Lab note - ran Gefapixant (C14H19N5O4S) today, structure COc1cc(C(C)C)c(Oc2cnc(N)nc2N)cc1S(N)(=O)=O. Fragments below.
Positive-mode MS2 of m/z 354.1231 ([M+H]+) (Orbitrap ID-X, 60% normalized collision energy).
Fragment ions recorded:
68.0367/11%
79.0540/10%
83.0476/9% C3H5N3+
91.0540/12% C7H7+
95.0489/6%
97.0506/13% C3H5N4+
103.0540/6%
105.0696/11%
110.0585/100% C4H6N4+
111.0663/41% C4H7N4+
120.0568/7%
125.0456/14% C4H5N4O+
126.0534/6% C4H6N4O+
148.0517/12%
203.0927/8% C10H11N4O+
215.0928/11% C11H11N4O+
